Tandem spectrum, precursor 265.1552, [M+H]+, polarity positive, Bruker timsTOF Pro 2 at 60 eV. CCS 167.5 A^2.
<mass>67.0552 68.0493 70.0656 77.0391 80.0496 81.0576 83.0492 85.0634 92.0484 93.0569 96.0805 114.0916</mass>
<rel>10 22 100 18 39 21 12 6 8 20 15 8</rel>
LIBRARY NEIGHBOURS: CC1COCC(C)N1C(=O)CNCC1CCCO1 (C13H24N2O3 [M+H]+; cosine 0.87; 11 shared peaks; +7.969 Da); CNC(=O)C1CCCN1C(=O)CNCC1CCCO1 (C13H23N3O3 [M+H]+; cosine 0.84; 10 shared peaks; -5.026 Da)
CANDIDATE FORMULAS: C14H20N2O3 (+2.0 ppm), C12H25O4P (-4.2 ppm), C12H17FN6 (-7.4 ppm), C14H20F4 (-8.3 ppm); 12 CHNOPSFCl formulas within 10 ppm
FORMULA: C14H20N2O3
DIAGNOSTIC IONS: 77.0391 = phenyl
SMILES: COc1cccc(NC(=O)CNCC2CCCO2)c1
